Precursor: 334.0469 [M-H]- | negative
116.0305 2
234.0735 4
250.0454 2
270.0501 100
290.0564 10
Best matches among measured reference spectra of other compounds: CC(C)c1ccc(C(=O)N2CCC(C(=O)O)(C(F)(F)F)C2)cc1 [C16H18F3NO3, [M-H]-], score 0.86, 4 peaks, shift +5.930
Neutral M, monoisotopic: 335.0536
Chemical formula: C14H13ClF3NO3
Propose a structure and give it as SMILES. Cc1ccc(C(=O)N2CCC(C(=O)O)(C(F)(F)F)C2)c(Cl)c1
Which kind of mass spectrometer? Bruker timsTOF Pro 2
Energy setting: stepped 20/40/60 eV
CCS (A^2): 247.0
